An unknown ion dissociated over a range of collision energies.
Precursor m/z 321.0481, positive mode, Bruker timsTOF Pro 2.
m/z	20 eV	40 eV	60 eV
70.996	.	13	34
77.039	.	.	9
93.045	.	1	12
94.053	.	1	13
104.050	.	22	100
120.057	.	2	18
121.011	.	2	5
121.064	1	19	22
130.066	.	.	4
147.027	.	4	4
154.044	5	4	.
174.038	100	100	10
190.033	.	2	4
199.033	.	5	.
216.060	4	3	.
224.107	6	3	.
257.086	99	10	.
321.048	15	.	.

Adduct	[M+H]+
Formula	C13H12N4O2S2
Smiles	Cn1cnnc1S(=O)(=O)Cc1csc(-c2ccccc2)n1
